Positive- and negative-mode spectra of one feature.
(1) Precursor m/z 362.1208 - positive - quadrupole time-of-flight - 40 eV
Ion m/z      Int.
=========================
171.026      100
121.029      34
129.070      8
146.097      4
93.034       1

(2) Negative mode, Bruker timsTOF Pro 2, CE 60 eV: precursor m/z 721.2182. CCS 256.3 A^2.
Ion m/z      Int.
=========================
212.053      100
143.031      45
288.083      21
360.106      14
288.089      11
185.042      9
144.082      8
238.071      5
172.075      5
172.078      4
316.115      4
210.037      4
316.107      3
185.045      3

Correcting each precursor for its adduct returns 361.1135 from 362.1208 as [M+H]+; 361.1127 from 721.2182 as [2M-H]-.
formula: C19H17F2NO4
fragments: from the [M+H]+ precursor, 171.026 C8H5F2O2+; 146.097 C10H12N+; 129.070 C10H9+; 121.029 C7H5O2+
smiles: O=C(O)C1CCC(c2ccccc2)N1C(=O)c1ccc(OC(F)F)cc1
